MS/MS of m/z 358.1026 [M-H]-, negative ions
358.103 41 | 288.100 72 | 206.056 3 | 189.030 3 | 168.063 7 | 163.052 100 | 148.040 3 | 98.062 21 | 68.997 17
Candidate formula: C15H16F3N3O4. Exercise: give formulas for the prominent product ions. 288.100 C14H14N3O4-; 163.052 C8H7N2O2-; 98.062 C5H8NO-; 68.997 CF3-. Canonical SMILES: Cc1occc1-c1cc(NC(=O)N2CCC(O)(C(F)(F)F)CC2)no1. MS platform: Bruker timsTOF Pro 2. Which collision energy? 20/40/60 eV combined. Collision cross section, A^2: 185.3.
